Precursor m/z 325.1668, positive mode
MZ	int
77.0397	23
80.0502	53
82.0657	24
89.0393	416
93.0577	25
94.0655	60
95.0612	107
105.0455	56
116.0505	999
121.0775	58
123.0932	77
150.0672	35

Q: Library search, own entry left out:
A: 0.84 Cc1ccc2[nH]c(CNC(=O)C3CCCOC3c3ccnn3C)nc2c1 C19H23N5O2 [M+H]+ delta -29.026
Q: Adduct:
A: [M+H]+
Q: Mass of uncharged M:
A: 324.1586
Q: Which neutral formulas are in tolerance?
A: C15H29FO2S2 (+0.7 ppm), C18H20N4O2 (+2.8 ppm), C15H26F2O3S (+7.6 ppm), C11H25FN6S2 (+9.0 ppm); 33 CHNOPSFCl formulas within 10 ppm
Q: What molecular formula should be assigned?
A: C18H20N4O2
Q: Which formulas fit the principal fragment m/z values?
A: 123.0932 C7H11N2+, 121.0775 C7H9N2+, 116.0505 C8H6N+, 95.0612 C5H7N2+, 89.0393 C7H5+
Q: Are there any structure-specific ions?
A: 77.0397 = phenyl
Q: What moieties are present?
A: amide; nitrile; benzene ring; pyrazole
Q: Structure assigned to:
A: rac-(5R,7S)-N-[(3-cyanophenyl)methyl]-2,5,7-trimethyl-2H,4H,5H,7H-pyrano[3,4-c]pyrazole-3-carboxamide
Q: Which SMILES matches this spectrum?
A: CC1Cc2c(nn(C)c2C(=O)NCc2cccc(C#N)c2)C(C)O1
Q: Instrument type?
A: Bruker timsTOF Pro 2
Q: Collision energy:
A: 60 eV
Q: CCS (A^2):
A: 185.4
